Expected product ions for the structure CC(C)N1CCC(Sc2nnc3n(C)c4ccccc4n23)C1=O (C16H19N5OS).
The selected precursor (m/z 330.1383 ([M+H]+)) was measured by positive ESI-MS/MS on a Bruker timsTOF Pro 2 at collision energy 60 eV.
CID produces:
#1 173.0825 21
#2 158.0642 13
#3 146.0721 77
#4 145.0760 18
#5 144.0562 5
#6 129.0453 33
#7 119.0612 100
#8 118.0532 19
#9 116.0172 64
#10 112.0765 50
#11 102.0345 11
#12 92.0503 18
#13 86.9902 6
#14 84.0447 13
#15 77.0390 10
#16 73.0107 13
